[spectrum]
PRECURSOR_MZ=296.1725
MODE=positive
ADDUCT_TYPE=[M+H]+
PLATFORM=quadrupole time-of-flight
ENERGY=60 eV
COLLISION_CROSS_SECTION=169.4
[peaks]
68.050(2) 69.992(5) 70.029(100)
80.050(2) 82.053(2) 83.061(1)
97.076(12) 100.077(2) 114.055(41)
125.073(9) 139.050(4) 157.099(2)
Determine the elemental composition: C13H21N5O3
Proposed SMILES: Cc1noc(CN2CCN(C(=O)N3CCOCC3)CC2)n1
